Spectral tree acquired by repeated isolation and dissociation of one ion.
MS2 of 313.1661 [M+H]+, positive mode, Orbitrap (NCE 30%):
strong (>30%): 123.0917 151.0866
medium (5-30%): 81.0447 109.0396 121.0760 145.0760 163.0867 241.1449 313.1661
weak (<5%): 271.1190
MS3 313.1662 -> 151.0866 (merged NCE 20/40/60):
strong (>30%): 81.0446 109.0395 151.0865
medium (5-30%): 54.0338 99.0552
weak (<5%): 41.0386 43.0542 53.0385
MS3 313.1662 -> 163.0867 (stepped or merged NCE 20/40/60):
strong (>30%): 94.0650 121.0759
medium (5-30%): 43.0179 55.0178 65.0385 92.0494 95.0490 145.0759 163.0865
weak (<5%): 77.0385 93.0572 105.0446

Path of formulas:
C17H21N4O2+ -(C9H10N2O)-> C8H11N2O+
C17H21N4O2+ -(C8H10N2O)-> C9H11N2O+
1. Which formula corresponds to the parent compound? C17H20N4O2
2. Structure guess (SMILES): N1(C(=O)Cc2ccn(C(C)C)n2)CCC(=O)Nc2ccccc21
